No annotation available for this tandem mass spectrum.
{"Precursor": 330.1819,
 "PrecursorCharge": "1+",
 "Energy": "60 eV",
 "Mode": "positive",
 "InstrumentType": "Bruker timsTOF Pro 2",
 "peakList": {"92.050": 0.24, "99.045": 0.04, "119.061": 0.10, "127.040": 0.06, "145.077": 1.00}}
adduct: [M+H]+
formula: C18H23N3O3
smiles: n1(C(C)C)c(C(C)NC(=O)C2CC2C(=O)OC)nc2ccccc21
